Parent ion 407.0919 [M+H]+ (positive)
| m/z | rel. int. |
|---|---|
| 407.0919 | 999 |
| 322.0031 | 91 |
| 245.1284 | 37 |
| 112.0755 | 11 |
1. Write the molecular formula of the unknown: C20H20Cl2N2O3
2. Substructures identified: amide, benzene ring, piperidine, aryl chloride
3. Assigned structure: O=C(COc1ccc(Cl)cc1Cl)Nc1ccc(C(=O)N2CCCCC2)cc1
4. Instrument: Orbitrap ID-X
5. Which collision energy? NCE 20
